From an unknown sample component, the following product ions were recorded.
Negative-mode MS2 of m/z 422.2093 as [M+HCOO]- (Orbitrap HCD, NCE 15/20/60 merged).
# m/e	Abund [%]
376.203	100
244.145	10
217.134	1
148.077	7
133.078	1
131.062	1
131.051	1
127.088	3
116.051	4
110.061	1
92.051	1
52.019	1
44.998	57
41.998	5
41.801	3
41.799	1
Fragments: 376.203 C23H26N3O2-; 244.145 C14H18N3O-; 148.077 C9H10NO-; 116.051 C8H6N-; 41.998 CNO-
Neutral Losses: CH2O2 (formic acid from the adduct) to 376.203
Formula: C23H27N3O2
Rdbe: 12
Smiles: O=C(NC1CC1c1cccnc1)C1CCN(C(=O)CCc2ccccc2)CC1
